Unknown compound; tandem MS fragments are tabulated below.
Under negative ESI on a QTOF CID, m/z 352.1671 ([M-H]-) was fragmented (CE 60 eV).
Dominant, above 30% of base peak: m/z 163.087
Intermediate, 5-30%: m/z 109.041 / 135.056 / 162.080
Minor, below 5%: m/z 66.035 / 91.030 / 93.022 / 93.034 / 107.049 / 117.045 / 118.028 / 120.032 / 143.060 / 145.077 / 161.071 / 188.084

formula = C20H23N3O3
smiles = O=C(NC1CCCOc2ccccc21)c1c[nH]c(C(=O)N2CCCC2)c1
name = 5-(pyrrolidine-1-carbonyl)-N-(2,3,4,5-tetrahydro-1-benzoxepin-5-yl)-1H-pyrrole-3-carboxamide
